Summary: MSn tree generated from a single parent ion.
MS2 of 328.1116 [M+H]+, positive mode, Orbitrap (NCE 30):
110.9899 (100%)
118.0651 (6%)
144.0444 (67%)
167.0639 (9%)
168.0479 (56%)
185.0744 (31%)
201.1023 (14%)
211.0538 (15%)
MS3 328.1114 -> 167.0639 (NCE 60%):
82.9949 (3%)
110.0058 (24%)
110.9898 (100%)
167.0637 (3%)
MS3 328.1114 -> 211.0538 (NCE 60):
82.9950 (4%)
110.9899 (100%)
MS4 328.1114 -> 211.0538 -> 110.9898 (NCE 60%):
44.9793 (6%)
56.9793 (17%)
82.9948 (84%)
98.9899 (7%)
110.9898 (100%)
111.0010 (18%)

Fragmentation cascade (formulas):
C17H18N3O2S+ -(C9H7NO2)-> C8H11N2S+
C17H18N3O2S+ -(C8H7N)-> C9H11N2O2S+ -(C4H8N2O)-> C5H3OS+
Formula	C17H17N3O2S
Class	Indolecarboxylic acids and derivatives
Smiles	O=C(NCCCNC(=O)c1cccs1)c1cc2ccccc2[nH]1
